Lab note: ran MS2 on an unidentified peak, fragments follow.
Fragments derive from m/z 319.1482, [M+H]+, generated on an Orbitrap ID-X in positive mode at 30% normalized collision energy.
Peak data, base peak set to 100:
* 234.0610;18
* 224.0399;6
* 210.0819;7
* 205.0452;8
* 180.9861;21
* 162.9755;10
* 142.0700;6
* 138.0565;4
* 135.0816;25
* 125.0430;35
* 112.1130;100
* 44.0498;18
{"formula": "C17H22N2O2S", "smiles": "COc1ccc(CCNC(=O)NC(C)Cc2cccs2)cc1"}
